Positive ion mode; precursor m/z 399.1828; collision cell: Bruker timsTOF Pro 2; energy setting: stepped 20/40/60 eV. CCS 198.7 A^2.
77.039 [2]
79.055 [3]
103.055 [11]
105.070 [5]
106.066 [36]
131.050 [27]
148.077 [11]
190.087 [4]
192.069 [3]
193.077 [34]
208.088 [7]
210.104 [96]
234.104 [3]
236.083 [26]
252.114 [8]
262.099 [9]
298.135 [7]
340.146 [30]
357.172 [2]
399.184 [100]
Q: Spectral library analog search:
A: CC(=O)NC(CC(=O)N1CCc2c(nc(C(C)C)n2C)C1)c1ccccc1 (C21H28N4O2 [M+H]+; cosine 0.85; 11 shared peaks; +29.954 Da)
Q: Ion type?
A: [M+H]+
Q: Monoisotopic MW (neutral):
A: 398.1743
Q: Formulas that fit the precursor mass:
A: C17H22N10S (+1.4 ppm), C15H24FN8O2P (+2.9 ppm), C24H22N4O2 (+3.1 ppm), C13H28ClFN8OS (-6.1 ppm); 107 CHNOPSFCl formulas within 10 ppm
Q: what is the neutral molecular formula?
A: C24H22N4O2
Q: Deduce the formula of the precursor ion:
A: C24H23N4O2+
Q: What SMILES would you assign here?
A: CC(=O)NC(CC(=O)Nc1cccc(-c2nc3ccccc3[nH]2)c1)c1ccccc1
Q: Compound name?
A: N-[3-(1H-1,3-benzodiazol-2-yl)phenyl]-3-acetamido-3-phenylpropanamide
